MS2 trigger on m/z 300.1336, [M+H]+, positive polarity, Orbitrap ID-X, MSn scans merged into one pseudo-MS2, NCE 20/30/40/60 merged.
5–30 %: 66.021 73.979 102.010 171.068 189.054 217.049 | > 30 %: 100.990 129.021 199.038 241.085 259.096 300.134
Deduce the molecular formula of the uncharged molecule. C11H18ClN7O
Write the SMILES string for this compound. CCN(c1nc(N)c(C(=O)N=C(N)N)nc1Cl)C(C)C
Library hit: EIPA
